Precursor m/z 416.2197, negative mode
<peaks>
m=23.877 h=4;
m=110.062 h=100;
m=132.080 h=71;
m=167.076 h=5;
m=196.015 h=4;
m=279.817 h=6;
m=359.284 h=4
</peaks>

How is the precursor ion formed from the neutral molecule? [M+HCOO]-. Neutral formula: C21H29N3O3. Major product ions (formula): 132.080 C9H10N-; 110.062 C6H8NO-. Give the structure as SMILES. CC(=O)N1CCN(C(=O)NC2Cc3ccccc3C2)CCC12CCOCC2. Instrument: Bruker timsTOF Pro 2. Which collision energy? 60 eV. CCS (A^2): 211.5.
